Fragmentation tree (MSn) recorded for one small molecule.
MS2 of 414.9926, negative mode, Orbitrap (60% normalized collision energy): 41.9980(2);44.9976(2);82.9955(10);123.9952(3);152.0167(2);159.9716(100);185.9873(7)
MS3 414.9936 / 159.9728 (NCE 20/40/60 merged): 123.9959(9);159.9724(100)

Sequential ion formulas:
C16H13Cl2N2O5S-, minus C10H9NO5S gives C6H4Cl2N-
adduct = [M+HCOO]-
formula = C15H12Cl2N2O3S
smiles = O=C(NCC1CN(c2ccc(Cl)c(Cl)c2)C(=O)O1)c1cccs1
